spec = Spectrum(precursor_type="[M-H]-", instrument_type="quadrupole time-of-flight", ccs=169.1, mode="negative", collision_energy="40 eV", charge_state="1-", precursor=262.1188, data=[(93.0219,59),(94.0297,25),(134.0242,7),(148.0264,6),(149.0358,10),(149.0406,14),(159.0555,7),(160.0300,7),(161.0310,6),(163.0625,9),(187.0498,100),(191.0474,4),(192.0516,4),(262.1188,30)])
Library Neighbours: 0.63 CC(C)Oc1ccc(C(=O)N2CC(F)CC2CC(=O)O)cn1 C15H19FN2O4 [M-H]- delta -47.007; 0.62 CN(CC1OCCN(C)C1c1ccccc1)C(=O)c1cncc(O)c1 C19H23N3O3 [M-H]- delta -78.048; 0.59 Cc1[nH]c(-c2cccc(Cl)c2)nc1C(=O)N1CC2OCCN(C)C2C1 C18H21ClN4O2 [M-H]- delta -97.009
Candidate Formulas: C7H18N7O2P (+0.4 ppm), C13H17N3O3 (-3.5 ppm), C10H18FN3O4 (-7.8 ppm), C9H21N5S2 (+8.5 ppm), C11H22NO4P (-9.8 ppm); 11 CHNOPSFCl formulas within 10 ppm
Formula: C13H17N3O3
Fragments: 187.0498 C10H7N2O2-, 163.0625 C9H9NO2-, 159.0555 C9H7N2O-, 149.0358 C7H5N2O2-, 148.0264 C7H4N2O2-, 134.0242 C7H4NO2-, 94.0297 C5H4NO-, 93.0219 C5H3NO-
Rdbe: 7
Smiles: CN1CCOC2CN(C(=O)c3cncc(O)c3)CC21
